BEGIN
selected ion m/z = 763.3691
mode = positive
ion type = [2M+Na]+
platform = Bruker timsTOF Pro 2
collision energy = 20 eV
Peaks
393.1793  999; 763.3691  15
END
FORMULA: C21H26N2O4
PRECURSOR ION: C42H52N4NaO8+
FRAGMENTS: 393.1793 C21H26N2NaO4+
